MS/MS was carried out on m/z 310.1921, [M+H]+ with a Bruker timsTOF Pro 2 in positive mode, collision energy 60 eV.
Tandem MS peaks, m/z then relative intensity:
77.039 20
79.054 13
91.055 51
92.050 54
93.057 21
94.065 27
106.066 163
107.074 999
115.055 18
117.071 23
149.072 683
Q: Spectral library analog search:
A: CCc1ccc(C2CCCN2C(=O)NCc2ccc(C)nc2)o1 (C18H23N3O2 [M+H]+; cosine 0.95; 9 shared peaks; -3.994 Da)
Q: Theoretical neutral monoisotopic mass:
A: 309.1841
Q: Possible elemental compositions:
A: C11H25ClFN7 (+1.4 ppm), C19H23N3O (+2.3 ppm), C14H23F4N3 (+6.5 ppm), C15H29ClFNO2 (-7.3 ppm), C16H27N3OS (-8.6 ppm); 16 CHNOPSFCl formulas within 10 ppm
Q: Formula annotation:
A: C19H23N3O
Q: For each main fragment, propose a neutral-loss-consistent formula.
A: 149.072 C8H9N2O+, 107.074 C7H9N+, 106.066 C7H8N+, 92.050 C6H6N+, 91.055 C7H7+
Q: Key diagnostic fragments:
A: 91.055 = benzyl/tropylium; 77.039 = phenyl
Q: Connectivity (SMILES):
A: Cc1ccc(CNC(=O)N2CCC(Cc3ccccc3)C2)cn1
